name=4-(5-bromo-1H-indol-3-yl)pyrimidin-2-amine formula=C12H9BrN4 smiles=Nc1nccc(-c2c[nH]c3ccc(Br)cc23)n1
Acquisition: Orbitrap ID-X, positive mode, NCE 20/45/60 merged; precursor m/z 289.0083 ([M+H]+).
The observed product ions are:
289.0082 | 100; 210.0900 | 71; 209.0821 | 46; 169.0759 | 31; 193.0633 | 3
